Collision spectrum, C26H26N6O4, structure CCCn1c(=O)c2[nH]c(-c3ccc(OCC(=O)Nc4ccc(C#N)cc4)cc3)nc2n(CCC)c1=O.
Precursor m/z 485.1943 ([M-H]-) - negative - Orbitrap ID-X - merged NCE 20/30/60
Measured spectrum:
strong (>30%): 283.0824 [C14H11N4O3-] 326.1370 367.1397 [C19H19N4O4-] 485.1923 [C26H25N6O4-]
medium (5-30%): 117.0455 [C7H5N2-] 255.0878 [C13H11N4O2-] 256.1082 284.0904
weak (<5%): 118.0297 [C7H4NO-] 198.0305 226.0249 280.0951 [C15H12N4O2-] 327.1446 [C17H19N4O3-] 339.1444 [C18H19N4O3-] 351.1558
